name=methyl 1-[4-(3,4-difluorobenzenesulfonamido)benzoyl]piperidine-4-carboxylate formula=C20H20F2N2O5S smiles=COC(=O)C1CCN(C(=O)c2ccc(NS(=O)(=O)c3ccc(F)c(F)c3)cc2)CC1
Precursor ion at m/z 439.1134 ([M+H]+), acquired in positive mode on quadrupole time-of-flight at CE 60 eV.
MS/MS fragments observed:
84.081 <2> 91.042 <35> 92.026 <7> 112.077 <4> 113.021 <14> 119.037 <100> 121.029 <2> 141.027 <4> 144.103 <4> 160.988 <4> 176.983 <5> 296.019 <13>
